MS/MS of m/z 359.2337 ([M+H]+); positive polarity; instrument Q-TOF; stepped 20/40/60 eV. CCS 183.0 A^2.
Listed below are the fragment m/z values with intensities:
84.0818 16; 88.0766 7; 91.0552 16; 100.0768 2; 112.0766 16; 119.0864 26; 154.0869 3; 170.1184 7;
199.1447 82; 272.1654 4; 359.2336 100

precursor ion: C21H31N2O3+
diagnostic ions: 100.0768 = methylene-morpholinium; 84.0818 = tetrahydropyridinium (piperidine type)
formula: C21H30N2O3
smiles: CC(C)(CC(=O)N1CCCC(C(=O)N2CCOCC2)C1)c1ccccc1
